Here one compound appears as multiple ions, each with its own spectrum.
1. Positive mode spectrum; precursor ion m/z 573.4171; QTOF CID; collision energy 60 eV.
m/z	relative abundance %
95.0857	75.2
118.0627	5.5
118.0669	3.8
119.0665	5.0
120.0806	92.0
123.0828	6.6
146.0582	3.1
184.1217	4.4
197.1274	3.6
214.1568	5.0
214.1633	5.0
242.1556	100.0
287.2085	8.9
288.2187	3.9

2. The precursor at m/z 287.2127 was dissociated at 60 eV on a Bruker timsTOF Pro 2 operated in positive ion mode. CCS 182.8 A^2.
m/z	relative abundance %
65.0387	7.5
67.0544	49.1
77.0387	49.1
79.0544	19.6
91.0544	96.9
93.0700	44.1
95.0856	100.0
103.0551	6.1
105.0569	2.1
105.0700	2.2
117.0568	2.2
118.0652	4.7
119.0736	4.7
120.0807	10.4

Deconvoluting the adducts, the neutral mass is 286.2049 from 573.4171 as [2M+H]+, 286.2054 from 287.2127 as [M+H]+.
- Which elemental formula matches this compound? C18H26N2O
- Exercise: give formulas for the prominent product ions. from the [M+H]+ precursor, 95.0856 C7H11+, 93.0700 C7H9+, 91.0544 C7H7+, 77.0387 C6H5+, 67.0544 C5H7+
- Molecular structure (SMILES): CN(C)Cc1ccc(CNC(=O)C2CCC3CC3C2)cc1
